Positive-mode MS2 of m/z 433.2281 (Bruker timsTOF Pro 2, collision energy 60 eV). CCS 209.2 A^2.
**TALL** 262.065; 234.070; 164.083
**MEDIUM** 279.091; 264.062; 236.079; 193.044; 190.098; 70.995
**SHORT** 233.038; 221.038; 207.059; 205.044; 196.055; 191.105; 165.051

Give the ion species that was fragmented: [M+H]+
Provide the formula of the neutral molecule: C22H32N4O3S
In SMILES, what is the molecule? Cc1nc(-c2c(C)c(C)nn(C)c2=O)sc1C(=O)NCC1CCCOC1C(C)(C)C
